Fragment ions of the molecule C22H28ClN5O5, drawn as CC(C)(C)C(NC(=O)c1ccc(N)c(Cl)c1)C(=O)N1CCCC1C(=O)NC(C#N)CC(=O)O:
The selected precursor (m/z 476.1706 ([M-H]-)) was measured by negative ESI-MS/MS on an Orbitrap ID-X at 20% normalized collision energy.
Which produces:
Strong, 30-100%: 265.074,405.169,476.169. Medium, 5-30%: 139.087,210.087.
